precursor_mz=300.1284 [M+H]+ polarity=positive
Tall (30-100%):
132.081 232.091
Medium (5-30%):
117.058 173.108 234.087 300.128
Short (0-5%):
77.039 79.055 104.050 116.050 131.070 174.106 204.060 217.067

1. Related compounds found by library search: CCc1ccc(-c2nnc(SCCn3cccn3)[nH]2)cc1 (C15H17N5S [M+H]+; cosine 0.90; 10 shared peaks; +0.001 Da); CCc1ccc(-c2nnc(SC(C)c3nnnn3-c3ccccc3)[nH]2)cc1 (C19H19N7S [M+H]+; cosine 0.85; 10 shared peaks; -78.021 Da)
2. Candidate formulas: C9H16F3N5O3 (+2.0 ppm), C15H17N5S (+2.2 ppm), C12H15F2N5O2 (+5.8 ppm); 29 CHNOPSFCl formulas within 10 ppm
3. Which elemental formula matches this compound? C15H17N5S
4. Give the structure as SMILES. CCc1ccc(-c2nnc(SCCn3ccnc3)[nH]2)cc1
5. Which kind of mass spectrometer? Bruker timsTOF Pro 2
6. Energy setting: 20/40/60 eV combined
7. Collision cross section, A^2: 176.5
